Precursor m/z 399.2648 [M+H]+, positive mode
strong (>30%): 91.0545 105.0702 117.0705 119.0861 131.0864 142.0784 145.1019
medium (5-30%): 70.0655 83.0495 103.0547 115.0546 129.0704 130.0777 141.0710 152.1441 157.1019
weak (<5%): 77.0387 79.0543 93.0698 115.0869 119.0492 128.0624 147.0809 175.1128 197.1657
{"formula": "C24H34N2O3", "fragments": "131.0864 C10H11+; 117.0705 C9H9+; 105.0702 C8H9+", "smiles": "c1(C2(C(=O)NC3CCCN(C4CCCCC4)C3=O)CCOCC2)ccccc1C", "instrument": "Bruker timsTOF Pro 2", "collision_energy": "60 eV", "ccs": "200.7"}
